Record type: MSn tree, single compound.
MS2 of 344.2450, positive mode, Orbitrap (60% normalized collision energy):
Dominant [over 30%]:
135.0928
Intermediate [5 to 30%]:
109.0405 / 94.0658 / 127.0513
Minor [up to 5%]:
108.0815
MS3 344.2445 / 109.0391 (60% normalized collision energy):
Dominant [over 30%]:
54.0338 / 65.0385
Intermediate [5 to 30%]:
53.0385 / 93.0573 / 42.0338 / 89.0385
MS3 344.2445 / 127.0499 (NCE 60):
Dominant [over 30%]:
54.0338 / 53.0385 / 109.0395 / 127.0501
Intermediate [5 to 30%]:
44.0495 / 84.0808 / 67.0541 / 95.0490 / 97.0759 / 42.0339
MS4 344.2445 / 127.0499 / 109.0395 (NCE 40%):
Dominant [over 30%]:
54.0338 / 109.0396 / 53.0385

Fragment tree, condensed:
C19H30N5O+, minus C14H25N3 gives C5H5N2O+
1. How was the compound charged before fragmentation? [M+H]+
2. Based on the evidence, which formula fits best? C19H29N5O
3. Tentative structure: CCC(CC)n1nc(C)cc1C(=O)N(C)C1CCCc2c1cnn2C
